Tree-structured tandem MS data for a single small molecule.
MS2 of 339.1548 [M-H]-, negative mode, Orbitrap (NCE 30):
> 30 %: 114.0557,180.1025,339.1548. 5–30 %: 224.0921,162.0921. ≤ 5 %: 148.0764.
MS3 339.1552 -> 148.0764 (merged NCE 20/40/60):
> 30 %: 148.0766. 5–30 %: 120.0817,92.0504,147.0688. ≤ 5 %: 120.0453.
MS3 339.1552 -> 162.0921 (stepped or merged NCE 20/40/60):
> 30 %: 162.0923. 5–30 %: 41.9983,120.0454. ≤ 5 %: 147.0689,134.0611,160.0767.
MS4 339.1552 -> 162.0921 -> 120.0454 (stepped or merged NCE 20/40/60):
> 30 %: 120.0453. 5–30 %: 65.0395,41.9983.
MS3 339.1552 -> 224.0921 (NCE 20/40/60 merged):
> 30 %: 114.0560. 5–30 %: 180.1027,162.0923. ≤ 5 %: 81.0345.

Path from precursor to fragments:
C16H23N2O6- -(C7H13NO5)-> C9H10NO-
C16H23N2O6- -(C6H11NO5)-> C10H12NO- -(C3H6)-> C7H6NO-
C16H23N2O6- -(C5H9NO2)-> C11H14NO4-
FORMULA	C16H24N2O6
NAME	Miridesap
SMILES	C1(C(=O)O)CCCN1C(=O)CCCCC(=O)N1CCCC1C(=O)O
